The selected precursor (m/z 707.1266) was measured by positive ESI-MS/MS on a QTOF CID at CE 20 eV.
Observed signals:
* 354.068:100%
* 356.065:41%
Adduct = [2M+H]+
Formula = C15H16ClN3O3S
